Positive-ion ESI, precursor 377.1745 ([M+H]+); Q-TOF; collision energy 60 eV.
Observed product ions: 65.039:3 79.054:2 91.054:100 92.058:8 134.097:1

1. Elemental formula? C19H25ClN4O2
2. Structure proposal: CN(CC(=O)NC1CC(Cn2cc(Cl)cn2)CC1O)Cc1ccccc1
3. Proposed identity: rac-2-[benzyl(methyl)amino]-N-[(1R,2R)-4-[(4-chloro-1H-pyrazol-1-yl)methyl]-2-hydroxycyclopentyl]acetamide
